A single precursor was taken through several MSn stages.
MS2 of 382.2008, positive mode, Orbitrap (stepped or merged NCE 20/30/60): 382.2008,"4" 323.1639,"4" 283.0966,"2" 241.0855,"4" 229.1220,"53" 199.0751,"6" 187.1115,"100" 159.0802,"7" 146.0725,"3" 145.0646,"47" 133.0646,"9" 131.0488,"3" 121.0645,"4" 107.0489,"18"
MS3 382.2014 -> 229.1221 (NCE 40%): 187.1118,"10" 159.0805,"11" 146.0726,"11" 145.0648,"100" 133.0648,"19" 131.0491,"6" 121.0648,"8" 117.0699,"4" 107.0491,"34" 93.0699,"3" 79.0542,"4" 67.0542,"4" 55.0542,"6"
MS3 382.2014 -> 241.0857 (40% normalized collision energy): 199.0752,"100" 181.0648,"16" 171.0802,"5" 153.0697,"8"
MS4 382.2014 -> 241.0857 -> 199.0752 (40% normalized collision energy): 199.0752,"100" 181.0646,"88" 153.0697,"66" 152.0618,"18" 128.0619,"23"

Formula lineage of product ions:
C23H28NO4+ -(C8H11NO2)-> C15H17O2+
ADDUCT: [M+NH4]+
FORMULA: C23H24O4
CLASS: Benzene and substituted derivatives / Diphenylmethanes
NAME: cyclofenil
SMILES: CC(=O)Oc1ccc(C(=C2CCCCC2)c2ccc(OC(C)=O)cc2)cc1
